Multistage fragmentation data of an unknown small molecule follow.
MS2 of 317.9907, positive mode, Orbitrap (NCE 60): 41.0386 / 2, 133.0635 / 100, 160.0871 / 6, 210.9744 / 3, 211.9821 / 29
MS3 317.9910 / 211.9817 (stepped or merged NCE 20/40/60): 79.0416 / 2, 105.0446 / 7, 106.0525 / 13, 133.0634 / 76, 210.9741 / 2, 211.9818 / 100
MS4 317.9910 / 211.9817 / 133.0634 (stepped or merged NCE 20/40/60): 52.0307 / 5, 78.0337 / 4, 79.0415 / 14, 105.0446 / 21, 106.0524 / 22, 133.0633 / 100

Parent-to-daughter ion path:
C10H13BrN3O2S+, minus C3H6O2S gives C7H7BrN3+, minus Br gives C7H7N3+
Adduct: [M+H]+
Formula: C10H12BrN3O2S
Smiles: CC(C)S(=O)(=O)n1c(N)nc2ccc(Br)cc21
